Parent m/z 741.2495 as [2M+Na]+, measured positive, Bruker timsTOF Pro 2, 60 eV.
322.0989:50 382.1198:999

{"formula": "C18H21N3O3S", "fragments": "382.1198 C18H21N3NaO3S+, 322.0989 C16H17N3NaOS+", "smiles": "COC(=O)C1(NC(=O)c2csc(-c3ccccn3)n2)CCC(C)CC1"}
